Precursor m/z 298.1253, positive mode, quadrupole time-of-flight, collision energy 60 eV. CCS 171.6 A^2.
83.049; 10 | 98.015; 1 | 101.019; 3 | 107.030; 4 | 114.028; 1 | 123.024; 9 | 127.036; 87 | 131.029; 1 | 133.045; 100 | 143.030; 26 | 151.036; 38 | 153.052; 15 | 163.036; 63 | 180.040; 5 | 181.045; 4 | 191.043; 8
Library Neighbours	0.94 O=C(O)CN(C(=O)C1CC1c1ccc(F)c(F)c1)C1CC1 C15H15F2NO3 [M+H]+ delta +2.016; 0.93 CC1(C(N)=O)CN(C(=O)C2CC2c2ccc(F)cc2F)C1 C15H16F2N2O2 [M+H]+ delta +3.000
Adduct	[M+H]+
Neutral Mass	297.1176
Formula	C15H17F2NO3
Fragments	163.036 C10H5F2+, 133.045 C9H6F+, 127.036 C7H5F2+
Smiles	O=C(NCC1(O)CCOC1)C1CC1c1ccc(F)c(F)c1
